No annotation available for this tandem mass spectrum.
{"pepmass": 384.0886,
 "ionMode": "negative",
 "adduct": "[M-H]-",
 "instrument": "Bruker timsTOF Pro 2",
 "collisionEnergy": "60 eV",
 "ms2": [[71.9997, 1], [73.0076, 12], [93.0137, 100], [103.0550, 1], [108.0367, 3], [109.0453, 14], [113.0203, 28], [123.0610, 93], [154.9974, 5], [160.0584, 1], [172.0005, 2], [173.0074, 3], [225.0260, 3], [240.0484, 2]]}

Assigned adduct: [M-H]-. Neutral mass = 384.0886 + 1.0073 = 385.0959 Da.
We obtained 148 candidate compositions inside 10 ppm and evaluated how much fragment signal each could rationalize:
C18H18F3NO3S -0.2 ppm, 100%
C10H14F3N7O6 +0.3 ppm, 100%
C16H15N7O3S +0.4 ppm, 100%
C12H20FN3O8S +0.9 ppm, 100%
C11H18F2N5O6P -1.0 ppm, 100%
On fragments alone C18H18F3NO3S and C10H14F3N7O6 are a draw. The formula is C18H18F3NO3S (-0.2 ppm, RDBE 9).
Taking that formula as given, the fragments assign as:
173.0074 C7H6FO2S-, loss of C11H11F2NO
154.9974 C7H4FOS-, loss of C11H13F2NO2
113.0203 C6H3F2-, loss of C12H14FNO3S
109.0453 C7H6F-, loss of C11H11F2NO3S
93.0137 C6H2F-, loss of C12H15F2NO3S
73.0076 C6H-, loss of C12H16F3NO3S
Substructures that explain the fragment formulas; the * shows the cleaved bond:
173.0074 *S(=O)(=O)c1cc(F)ccc1C
113.0203 *c1ccc(F)cc1F
109.0453 *c1cc(F)ccc1C
Verdict: S(=O)(=O)(NC1(c2ccc(F)cc2F)CCOCC1)c1cc(F)ccc1C (formula C18H18F3NO3S).
